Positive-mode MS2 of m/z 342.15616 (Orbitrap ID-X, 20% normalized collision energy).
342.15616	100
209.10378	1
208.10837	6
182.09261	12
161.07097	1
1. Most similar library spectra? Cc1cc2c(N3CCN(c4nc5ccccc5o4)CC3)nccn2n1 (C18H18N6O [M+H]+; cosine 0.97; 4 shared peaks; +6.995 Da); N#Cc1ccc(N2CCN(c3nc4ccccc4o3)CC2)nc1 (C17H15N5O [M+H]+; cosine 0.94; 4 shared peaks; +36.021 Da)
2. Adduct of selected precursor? [M+H]+
3. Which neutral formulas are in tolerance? C17H19N5O3 (+0.3 ppm), C12H22F3N5OS (-2.4 ppm), C11H25Cl2N7O (-2.6 ppm), C13H23F3N3O2P (+2.6 ppm), C14H26ClF2N3S (-4.5 ppm); 22 CHNOPSFCl formulas within 5 ppm
4. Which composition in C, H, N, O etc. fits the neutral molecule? C17H19N5O3
5. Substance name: 2-[4-(4,6-dimethoxypyrimidin-2-yl)piperazin-1-yl]-1,3-benzoxazole
6. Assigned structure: COc1cc(OC)nc(N2CCN(c3nc4ccccc4o3)CC2)n1
